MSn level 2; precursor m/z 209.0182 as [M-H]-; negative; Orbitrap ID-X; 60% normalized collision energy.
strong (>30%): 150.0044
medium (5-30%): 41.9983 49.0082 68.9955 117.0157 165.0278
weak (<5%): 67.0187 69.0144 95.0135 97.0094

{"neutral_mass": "210.0252", "formula": "C6H5F3N2O3", "fragments": "165.0278 C5H4F3N2O-, 150.0044 C4HF3N2O-, 68.9955 CF3-", "diagnostic_ions": "41.9983 = cyanate", "groups": "carboxylic acid; lactam; trifluoromethyl", "smiles": "N1(CC(=O)O)N=C(C(F)(F)F)CC1=O"}
